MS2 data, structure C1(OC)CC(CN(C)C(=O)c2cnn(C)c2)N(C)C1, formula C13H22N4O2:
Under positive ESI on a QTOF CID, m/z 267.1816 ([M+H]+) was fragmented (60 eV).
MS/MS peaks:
- +++ (> 30 %): 109.040 [C5H5N2O+]
- ++ (5–30 %): 96.081 [C6H10N+], 94.066 [C6H8N+], 82.065 [C5H8N+], 82.029 [C4H4NO+], 80.050 [C5H6N+]
- + (≤ 5 %): 81.058 [C5H7N+], 81.045 [C4H5N2+]
Ion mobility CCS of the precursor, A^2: 159.4
